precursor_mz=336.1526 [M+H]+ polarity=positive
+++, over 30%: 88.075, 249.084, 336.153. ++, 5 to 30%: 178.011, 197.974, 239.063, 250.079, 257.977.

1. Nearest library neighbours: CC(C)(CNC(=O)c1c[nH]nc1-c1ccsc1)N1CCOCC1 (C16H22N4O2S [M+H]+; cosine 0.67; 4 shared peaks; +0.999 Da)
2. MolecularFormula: C14H20F3N3O3
3. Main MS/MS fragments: 249.084 C10H12F3N2O2+, 239.063 C11H9F2N2O2+, 88.075 C4H10NO+
4. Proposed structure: c1(C)noc(C(F)(F)F)c1C(=O)NCC(C)(C)N1CCOCC1
5. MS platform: Orbitrap ID-X
6. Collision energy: NCE 20%
